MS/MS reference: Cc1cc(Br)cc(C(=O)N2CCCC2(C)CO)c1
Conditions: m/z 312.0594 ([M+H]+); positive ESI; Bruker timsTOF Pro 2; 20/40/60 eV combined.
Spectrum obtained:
MODERATE (5 to 30%): 89.0390 [C7H5+]
INTENSE (over 30%): 196.9607 [C8H6BrO+] 168.9655 [C7H6Br+] 90.0471 [C7H6+] 312.0596 [C14H19BrNO2+] 98.0971 [C6H12N+]
